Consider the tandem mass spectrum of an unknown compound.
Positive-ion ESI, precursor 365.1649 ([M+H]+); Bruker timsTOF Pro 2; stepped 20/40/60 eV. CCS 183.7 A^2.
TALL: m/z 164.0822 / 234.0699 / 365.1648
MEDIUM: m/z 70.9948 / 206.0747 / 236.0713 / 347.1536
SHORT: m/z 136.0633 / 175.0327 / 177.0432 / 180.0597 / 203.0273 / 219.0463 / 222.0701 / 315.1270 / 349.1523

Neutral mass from [M+H]+: 365.1649 - 1.0073 = 364.1576 Da.
Taking C17H24N4O3S from the 77 candidates at 10 ppm (+2.0 ppm error, RDBE 8).
What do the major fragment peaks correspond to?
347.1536 C17H23N4O2S+, loss of water (H2O)
315.1270 C16H19N4OS+, loss of CH6O2
234.0699 C11H12N3OS+, loss of C6H13NO2
206.0747 C10H12N3S+, loss of C7H13NO3
203.0273 C10H7N2OS+, loss of C7H18N2O2
Pieces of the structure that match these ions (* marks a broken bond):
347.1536 *CC1CC(OC)CN1Cc1csc(-c2c(C)c(C)nn(C)c2=O)n1
315.1270 *CC1CC(*)CN1Cc1csc(-c2c(C)c(C)nn(C)c2=O)n1
234.0699 *Cc1csc(-c2c(C)c(C)nn(C)c2=O)n1
The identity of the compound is COC1CC(CO)N(Cc2csc(-c3c(C)c(C)nn(C)c3=O)n2)C1, formula C17H24N4O3S.
